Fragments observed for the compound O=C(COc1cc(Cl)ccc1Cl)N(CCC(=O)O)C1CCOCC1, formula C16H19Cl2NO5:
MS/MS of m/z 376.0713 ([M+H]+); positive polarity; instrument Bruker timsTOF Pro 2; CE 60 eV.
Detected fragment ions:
mz:65.0400 int:4, mz:67.0545 int:18, mz:70.0664 int:3, mz:83.0488 int:30, mz:85.0649 int:6, mz:108.9842 int:4, mz:111.0000 int:100, mz:112.0090 int:20, mz:112.0410 int:8, mz:139.0062 int:13, mz:144.9616 int:32, mz:146.9768 int:31, mz:174.9709 int:66, mz:178.9480 int:4
CCS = 184.8
